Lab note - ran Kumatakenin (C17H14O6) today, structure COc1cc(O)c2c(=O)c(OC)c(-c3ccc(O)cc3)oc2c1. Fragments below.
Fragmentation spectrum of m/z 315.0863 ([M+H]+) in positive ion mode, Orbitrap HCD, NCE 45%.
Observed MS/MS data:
mz,intensity,formula
121.028,3,
229.050,5,
257.044,9,C14H9O5+
271.060,10,C15H11O5+
272.068,10,C15H12O5+
299.055,20,C16H11O6+
300.063,100,C16H12O6+
315.086,8,C17H15O6+
